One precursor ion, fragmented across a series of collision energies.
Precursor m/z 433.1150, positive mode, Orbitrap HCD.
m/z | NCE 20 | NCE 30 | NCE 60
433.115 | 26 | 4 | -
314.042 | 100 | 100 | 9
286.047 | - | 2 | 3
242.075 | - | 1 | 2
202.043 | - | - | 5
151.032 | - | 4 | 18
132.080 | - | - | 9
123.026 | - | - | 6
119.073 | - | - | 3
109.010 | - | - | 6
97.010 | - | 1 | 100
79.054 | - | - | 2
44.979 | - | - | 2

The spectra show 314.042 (C15H12N3OS2+) as the strongest signal at low energy, with 97.010 (C5H5S+) taking its place at high energy.
Determine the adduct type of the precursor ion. [M+H]+
List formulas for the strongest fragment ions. 314.042 C15H12N3OS2+; 97.010 C5H5S+
What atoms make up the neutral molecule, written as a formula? C23H20N4OS2
Compound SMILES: O=C(CSc1nnc(Cc2cccs2)n1-c1ccccc1)N1CCc2ccccc21
